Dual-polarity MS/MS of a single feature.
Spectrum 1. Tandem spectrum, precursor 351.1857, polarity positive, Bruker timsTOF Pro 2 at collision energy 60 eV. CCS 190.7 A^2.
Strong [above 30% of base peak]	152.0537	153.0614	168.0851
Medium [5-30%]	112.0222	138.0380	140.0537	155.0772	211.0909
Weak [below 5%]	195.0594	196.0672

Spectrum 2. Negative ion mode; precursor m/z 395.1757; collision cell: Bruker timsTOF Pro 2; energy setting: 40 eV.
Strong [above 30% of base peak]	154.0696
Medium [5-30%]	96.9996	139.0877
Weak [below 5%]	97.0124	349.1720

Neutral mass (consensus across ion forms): 350.1784 from 351.1857 as [M+H]+, 350.1775 from 395.1757 as [M+HCOO]-
1. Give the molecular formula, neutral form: C17H26N4O2S
2. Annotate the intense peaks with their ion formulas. from the [M+H]+ precursor, 211.0909 C10H15N2OS+; 168.0851 C9H14NS+; 155.0772 C8H13NS+; 153.0614 C8H11NS+; 152.0537 C8H10NS+
3. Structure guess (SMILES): N(CCc1nc(C(C)(C)C)cs1)C(=O)N1CC(=O)N(CC2CC2)C1
